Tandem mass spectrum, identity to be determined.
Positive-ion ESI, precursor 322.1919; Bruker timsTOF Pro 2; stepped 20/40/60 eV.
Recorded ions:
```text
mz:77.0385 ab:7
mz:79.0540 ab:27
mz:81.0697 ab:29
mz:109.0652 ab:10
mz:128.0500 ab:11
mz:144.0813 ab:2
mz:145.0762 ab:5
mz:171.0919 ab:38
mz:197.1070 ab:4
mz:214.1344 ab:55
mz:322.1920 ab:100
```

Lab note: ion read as [M+H]+, so M = 322.1919 - 1.0073 = 321.1846 Da.
We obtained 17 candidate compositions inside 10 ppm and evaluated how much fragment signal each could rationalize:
C20H23N3O +1.6 ppm, 100%
C17H24FN3O2 -2.0 ppm, 98%
C10H21F2N9O +2.8 ppm, 90%
C13H20FN9 +6.4 ppm, 95%
C17H27N3OS -8.9 ppm, 98%
Parsimony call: C20H23N3O (+1.6 ppm, RDBE 11) beats C17H24FN3O2, which covers the fragments equally but needs more heteroatom kinds.
The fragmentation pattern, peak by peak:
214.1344 C13H16N3+, loss of C7H8O
171.0919 C11H11N2+, loss of C9H13NO
128.0500 C9H6N+, loss of C11H18N2O
81.0697 C6H9+, loss of C14H15N3O
79.0540 C6H7+, loss of C14H17N3O
Product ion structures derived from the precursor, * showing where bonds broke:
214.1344 *N1CCN(c2ccc3ccccc3n2)CC1
128.0500 *c1ccc2ccccc2n1
81.0697 *C1CC12CCC2
79.0540 *C1CC12CCC2
Output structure O=C(C1CC12CCC2)N1CCN(c2ccc3ccccc3n2)CC1, formula C20H23N3O.
